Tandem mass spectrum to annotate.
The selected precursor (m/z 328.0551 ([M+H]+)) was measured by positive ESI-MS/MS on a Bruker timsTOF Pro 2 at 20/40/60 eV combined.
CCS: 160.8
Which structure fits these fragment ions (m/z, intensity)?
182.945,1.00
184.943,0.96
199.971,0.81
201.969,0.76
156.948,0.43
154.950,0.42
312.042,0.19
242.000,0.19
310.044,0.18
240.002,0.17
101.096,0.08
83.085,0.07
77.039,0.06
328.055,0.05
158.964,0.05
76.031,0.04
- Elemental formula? C14H18BrNO3
- Proposed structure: CC(C)(NC(=O)c1ccccc1Br)C(C)(C)C(=O)O
